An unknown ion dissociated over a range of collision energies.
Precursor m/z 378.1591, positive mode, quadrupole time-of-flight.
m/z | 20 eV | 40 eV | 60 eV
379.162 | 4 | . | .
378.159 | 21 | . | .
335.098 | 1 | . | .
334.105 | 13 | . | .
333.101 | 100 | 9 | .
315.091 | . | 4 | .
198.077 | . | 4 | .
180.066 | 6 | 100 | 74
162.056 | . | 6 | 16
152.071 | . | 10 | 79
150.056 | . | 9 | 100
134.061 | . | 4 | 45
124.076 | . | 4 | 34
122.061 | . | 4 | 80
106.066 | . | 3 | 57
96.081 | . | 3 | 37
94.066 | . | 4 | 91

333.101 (C17H18ClN2O3+) is most intense at low collision energy but is overtaken by 150.056 (C8H8NO2+) at high collision energy.
Adduct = [M+H]+
Fragments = 333.101 C17H18ClN2O3+; 180.066 C9H10NO3+; 162.056 C9H8NO2+; 152.071 C8H10NO2+; 150.056 C8H8NO2+; 134.061 C8H8NO+; 124.076 C7H10NO+; 122.061 C7H8NO+
Formula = C19H24ClN3O3
Smiles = N(CC(c1ccc(Cl)cc1)N(C)C)C(=O)c1coc(C2CCOCC2)n1
